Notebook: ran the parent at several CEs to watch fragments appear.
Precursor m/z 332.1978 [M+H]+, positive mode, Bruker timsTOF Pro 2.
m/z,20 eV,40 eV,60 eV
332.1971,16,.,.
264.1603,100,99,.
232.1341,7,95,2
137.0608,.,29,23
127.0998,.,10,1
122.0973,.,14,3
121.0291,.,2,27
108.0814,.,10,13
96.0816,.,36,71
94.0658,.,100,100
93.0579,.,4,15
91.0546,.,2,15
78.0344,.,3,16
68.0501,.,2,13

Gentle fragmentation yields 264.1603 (C15H22NO3+) as the main ion, while stronger fragmentation makes 94.0658 (C6H8N+) the main ion.
{"formula": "C18H25N3O3", "smiles": "CCOc1ccccc1OCCN1CC(OC)CC1c1ncc[nH]1"}
